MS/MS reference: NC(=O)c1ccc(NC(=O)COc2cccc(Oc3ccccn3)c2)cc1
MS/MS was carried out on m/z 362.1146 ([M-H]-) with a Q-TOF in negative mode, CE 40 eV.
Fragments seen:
91.0182,0.031
94.0301,0.247
118.0299,0.037
135.0557,0.041
136.0403,0.083
142.0664,0.064
144.0454,0.032
186.0562,1.000
304.1096,0.227
